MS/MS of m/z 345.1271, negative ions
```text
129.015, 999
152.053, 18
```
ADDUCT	[M+HCOO]-
FORMULA	C14H18F2N2O3
FRAGMENTS	129.015 C6H3F2O-
SMILES	O=C(NCCOc1ccc(F)cc1F)NCC1CCCO1
NAME	1-[2-(2,4-difluorophenoxy)ethyl]-3-[(oxolan-2-yl)methyl]urea
INSTRUMENT	Bruker timsTOF Pro 2
COLLISION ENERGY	40 eV
CCS	181.2
